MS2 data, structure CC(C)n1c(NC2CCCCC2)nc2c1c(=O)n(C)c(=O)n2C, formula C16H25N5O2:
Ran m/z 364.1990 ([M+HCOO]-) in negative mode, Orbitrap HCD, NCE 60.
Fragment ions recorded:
over 30% | 193.060,276.146
5 to 30% | 44.998,194.068,232.083,246.099,275.138
up to 5% | 178.036,204.051,205.072,218.068,233.091,261.122,318.193
